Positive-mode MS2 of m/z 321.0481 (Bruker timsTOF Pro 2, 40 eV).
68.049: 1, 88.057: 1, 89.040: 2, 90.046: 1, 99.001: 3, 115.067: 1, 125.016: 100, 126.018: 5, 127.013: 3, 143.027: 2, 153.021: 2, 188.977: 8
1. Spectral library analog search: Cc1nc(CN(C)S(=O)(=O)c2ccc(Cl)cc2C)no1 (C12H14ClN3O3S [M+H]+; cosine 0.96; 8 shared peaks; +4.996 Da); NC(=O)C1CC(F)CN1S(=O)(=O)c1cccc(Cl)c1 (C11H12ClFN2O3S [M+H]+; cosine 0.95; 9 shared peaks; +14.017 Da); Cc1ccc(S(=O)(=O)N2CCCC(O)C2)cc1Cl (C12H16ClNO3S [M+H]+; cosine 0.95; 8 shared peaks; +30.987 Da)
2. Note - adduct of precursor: [M+H]+
3. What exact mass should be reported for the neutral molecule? 320.0398
4. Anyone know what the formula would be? C12H14ClFN2O3S
5. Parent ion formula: C12H15ClFN2O3S+
6. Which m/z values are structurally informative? 125.016 = chlorobenzyl
7. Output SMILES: Cc1c(Cl)cccc1S(=O)(=O)N1CC(F)CC1C(N)=O
